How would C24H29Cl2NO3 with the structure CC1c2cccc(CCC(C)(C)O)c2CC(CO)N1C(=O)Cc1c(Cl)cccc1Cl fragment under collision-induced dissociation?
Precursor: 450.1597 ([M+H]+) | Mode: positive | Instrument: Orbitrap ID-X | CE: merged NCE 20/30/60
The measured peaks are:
big peaks (> 30 %):
143.086 [C11H11+] / 158.976 [C7H5Cl2+] / 228.175 [C16H22N+] / 246.186 [C16H24NO+]
mid-size peaks (5–30 %):
129.070 [C10H9+] / 131.085 [C10H11+] / 145.101 [C11H13+] / 155.086 [C12H11+] / 157.101 [C12H13+] / 169.101 [C13H13+] / 172.112 [C12H14N+] / 185.133 [C14H17+] / 187.149 [C14H19+] / 203.998 [C8H8Cl2NO+] / 211.149 [C16H19+] / 432.150 [C24H28Cl2NO2+]
